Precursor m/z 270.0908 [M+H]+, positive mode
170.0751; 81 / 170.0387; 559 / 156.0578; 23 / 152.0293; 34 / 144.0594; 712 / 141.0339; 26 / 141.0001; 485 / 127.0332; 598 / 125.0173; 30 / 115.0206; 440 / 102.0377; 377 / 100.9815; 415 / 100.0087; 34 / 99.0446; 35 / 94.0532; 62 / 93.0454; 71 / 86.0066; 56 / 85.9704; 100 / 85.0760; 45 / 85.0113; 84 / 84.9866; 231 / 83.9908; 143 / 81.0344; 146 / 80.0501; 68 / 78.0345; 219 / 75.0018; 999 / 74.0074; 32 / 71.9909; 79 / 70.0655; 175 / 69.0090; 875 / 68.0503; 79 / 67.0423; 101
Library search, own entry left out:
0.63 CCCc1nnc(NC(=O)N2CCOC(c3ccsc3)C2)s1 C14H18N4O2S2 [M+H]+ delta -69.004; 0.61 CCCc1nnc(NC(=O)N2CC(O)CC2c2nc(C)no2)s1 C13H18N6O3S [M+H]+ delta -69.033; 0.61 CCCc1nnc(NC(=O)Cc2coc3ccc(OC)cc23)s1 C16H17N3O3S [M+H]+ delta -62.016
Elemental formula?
C11H15N3O3S
Key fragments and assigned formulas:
170.0387 C6H8N3OS+; 144.0594 C5H10N3S+; 127.0332 C5H7N2S+; 84.9866 C2HN2S+; 83.9908 C3H2NS+; 81.0344 C5H5O+; 78.0345 C5H4N+; 70.0655 C4H8N+
Identify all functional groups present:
carboxylic acid; amide
Translate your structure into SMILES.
CCCc1nnc(NC(=O)C2CCC2C(=O)O)s1
Proper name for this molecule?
rac-(1R,2R)-2-[(5-propyl-1,3,4-thiadiazol-2-yl)carbamoyl]cyclobutane-1-carboxylic acid
MS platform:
Bruker timsTOF Pro 2
Collision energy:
60 eV
CCS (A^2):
160.9
